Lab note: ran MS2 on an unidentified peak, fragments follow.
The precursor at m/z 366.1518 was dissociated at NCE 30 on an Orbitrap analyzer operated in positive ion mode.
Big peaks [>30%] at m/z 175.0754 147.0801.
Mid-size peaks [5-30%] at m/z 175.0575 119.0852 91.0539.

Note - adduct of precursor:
[M+H]+
Molecular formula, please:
C22H23NO2S
Write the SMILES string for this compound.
c1(OC)ccccc1C1(C(=O)NC(C)Cc2csc3ccccc23)CC1
